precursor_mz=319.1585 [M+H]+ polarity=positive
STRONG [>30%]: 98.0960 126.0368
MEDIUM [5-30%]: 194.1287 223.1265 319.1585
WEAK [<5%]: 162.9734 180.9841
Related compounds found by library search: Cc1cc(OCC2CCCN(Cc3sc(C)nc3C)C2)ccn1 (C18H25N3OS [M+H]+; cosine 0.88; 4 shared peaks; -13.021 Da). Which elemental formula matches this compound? C16H22N4OS. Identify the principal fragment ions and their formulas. 223.1265 C12H19N2S+; 194.1287 C10H16N3O+; 126.0368 C6H8NS+; 98.0960 C6H12N+. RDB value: 8. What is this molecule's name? 2-({1-[(2,4-dimethyl-1,3-thiazol-5-yl)methyl]piperidin-4-yl}methoxy)pyrazine. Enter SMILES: Cc1nc(C)c(CN2CCC(COc3cnccn3)CC2)s1. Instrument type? Orbitrap ID-X. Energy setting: NCE 20%.
